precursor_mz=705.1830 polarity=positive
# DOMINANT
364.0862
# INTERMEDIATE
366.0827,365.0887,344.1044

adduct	[2M+Na]+
neutral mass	341.0965
formula	C15H20ClN3O2S
precursor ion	C30H40Cl2N6NaO4S2+
instrument	Bruker timsTOF Pro 2
collision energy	40 eV
ccs	255.0
